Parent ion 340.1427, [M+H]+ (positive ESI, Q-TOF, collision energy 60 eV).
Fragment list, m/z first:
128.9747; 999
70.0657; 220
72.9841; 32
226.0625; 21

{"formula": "C16H22ClN3O3", "smiles": "C1C(CNC(=O)C2CCCN2)CCCN1C(=O)c1ccc(Cl)o1"}
